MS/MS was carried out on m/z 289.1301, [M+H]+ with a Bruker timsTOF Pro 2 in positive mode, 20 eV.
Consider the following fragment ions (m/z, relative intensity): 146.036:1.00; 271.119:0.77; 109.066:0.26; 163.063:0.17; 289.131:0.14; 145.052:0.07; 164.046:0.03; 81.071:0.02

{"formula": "C14H16N4O3", "smiles": "O=C(NC1CCCCC1C(=O)O)c1cnn2cccnc12"}
